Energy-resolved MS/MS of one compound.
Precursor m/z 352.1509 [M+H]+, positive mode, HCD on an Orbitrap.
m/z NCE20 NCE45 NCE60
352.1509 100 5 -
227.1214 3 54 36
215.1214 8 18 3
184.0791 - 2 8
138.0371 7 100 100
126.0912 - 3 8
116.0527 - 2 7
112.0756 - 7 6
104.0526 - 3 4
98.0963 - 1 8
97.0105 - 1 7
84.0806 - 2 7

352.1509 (C17H26N3OS2+) is most intense at low collision energy but is overtaken by 138.0371 (C7H8NS+) at high collision energy.
1. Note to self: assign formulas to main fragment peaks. 227.1214 C11H19N2OS+; 215.1214 C10H19N2OS+; 138.0371 C7H8NS+
2. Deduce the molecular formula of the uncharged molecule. C17H25N3OS2
3. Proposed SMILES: O=C(C1CCCN(Cc2nc3c(s2)CCC3)C1)N1CCSCC1
